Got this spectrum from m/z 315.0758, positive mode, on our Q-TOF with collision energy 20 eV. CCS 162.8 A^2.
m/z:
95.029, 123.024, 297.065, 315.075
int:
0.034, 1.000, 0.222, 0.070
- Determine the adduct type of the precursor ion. [M+H]+
- Assigned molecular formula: C14H10F4N2O2
- Structure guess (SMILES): O=C(Nc1cccn(CC(F)(F)F)c1=O)c1ccc(F)cc1
